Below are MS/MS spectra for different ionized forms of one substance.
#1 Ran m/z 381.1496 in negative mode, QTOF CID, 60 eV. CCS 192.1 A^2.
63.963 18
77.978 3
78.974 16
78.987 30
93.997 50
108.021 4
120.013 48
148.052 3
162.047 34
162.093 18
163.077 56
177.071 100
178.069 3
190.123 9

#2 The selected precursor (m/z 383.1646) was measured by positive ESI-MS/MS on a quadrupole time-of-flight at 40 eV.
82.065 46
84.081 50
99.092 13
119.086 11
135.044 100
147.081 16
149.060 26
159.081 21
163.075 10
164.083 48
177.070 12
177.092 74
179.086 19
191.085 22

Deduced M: 382.1569 from 381.1496 as [M-H]-, 382.1573 from 383.1646 as [M+H]+.
Elemental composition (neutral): C18H26N2O5S
Label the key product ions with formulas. from the [M+H]+ precursor, 177.092 C11H13O2+; 164.083 C10H12O2+; 135.044 C8H7O2+; 84.081 C5H10N+; 82.065 C5H8N+
Resolved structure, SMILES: CC1(C)Cc2cccc(OCC(=O)N3CCC(NS(C)(=O)=O)CC3)c2O1
Name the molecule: N-(1-{2-[(2,2-dimethyl-2,3-dihydro-1-benzofuran-7-yl)oxy]acetyl}piperidin-4-yl)methanesulfonamide
